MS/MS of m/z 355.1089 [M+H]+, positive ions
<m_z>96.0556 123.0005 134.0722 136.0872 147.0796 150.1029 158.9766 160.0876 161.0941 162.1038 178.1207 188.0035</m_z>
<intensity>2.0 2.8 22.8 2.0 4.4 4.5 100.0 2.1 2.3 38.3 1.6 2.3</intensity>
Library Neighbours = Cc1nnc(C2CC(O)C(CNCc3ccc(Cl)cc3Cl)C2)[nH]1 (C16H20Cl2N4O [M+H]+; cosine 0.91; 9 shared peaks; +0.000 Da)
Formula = C16H20Cl2N4O
Smiles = Cc1nnc(C2CC(O)C(CNCc3ccc(Cl)c(Cl)c3)C2)[nH]1
Instrument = Bruker timsTOF Pro 2
Collision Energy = 40 eV
Ccs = 191.4
